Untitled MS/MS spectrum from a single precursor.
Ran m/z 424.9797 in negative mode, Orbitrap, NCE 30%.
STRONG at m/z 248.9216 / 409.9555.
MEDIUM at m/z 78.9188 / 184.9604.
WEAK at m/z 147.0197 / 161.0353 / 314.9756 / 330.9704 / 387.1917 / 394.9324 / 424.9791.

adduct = [M-H]-
formula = C16H15BrN2O5S
groups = methoxy, aniline nitrogen, sulfonamide, benzene ring, aryl bromide
smiles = COc1cc2onc(C)c2cc1NS(=O)(=O)c1cc(Br)ccc1OC
